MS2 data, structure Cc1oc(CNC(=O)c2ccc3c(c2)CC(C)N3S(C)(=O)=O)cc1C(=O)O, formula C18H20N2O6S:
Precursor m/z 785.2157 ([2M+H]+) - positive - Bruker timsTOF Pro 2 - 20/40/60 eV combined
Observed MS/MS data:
393.111 999 C18H21N2O6S+
238.053 778 C11H12NO3S+
139.039 719 C7H7O3+
255.080 185 C11H15N2O3S+
240.049 44
121.029 35 C7H5O2+
187.087 27 C11H11N2O+
Ion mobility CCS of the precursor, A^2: 262.2
